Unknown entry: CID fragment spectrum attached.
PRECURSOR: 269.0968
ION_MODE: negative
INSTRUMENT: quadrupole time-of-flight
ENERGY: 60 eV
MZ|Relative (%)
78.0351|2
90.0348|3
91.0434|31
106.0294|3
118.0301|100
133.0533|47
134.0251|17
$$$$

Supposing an [M-H]- ion, M works out to 269.0968 + 1.0073 = 270.1041 Da.
29 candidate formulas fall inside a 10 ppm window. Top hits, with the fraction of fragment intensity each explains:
C10H12F2N6O 0.0 ppm, 100%
C12H18N2O3S +1.0 ppm, 100%
C12H16ClFN4 -2.5 ppm, 92%
C12H15FN2O4 +9.2 ppm, 100%
C11H21Cl2FN2 -9.3 ppm, 74%
Explained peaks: C12H18N2O3S ties C10H12F2N6O. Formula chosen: C12H18N2O3S (+1.0 ppm, RDBE 5).
Identify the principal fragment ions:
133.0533 C8H7NO-, loss of C4H10NO2S
118.0301 C7H4NO-, loss of C5H13NO2S
91.0434 C6H5N-, loss of C6H12NO3S
90.0348 C6H4N-, loss of C6H13NO3S
Result: N-[4-(diethylsulfamoyl)phenyl]acetamide | C12H18N2O3S | CCN(CC)S(=O)(=O)c1ccc(NC(C)=O)cc1
